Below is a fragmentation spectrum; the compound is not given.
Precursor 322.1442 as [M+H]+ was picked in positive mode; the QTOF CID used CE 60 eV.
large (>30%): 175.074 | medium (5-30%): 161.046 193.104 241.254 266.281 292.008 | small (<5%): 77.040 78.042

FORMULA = C20H19NO3
SMILES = Cc1ccc(C)c(NC(=O)c2cc(=O)c3cc(C)cc(C)c3o2)c1
